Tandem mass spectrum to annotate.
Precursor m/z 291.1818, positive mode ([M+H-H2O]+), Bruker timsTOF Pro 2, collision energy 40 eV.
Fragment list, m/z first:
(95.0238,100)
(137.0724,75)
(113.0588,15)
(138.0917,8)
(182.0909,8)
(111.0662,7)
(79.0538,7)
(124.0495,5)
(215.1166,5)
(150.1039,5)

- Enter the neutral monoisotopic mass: 308.1848
- Product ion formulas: 138.0917 C8H12NO+, 124.0495 C5H6N3O+, 113.0588 C6H9O2+, 95.0238 C4H3N2O+, 79.0538 C6H7+
- What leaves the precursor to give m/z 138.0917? C7H11N3O
- Molecular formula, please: C15H24N4O3
- Which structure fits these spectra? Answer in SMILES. CNC(=O)CC1(O)CCCN(C(=O)c2cn(C(C)C)cn2)C1
